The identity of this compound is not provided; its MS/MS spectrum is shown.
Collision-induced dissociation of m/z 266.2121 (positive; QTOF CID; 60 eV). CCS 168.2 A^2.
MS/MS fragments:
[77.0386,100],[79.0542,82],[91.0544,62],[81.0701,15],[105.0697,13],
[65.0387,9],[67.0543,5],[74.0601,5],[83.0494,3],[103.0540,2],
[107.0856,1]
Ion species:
[M+H]+
What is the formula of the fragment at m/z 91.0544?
C7H7+
Interpret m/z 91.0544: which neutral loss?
C9H21NO2
Formula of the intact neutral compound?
C16H27NO2
RDB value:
4
What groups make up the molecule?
amide
Candidate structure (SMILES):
O=C(CCC1CCCC1)NC1CCOC(C2CC2)C1
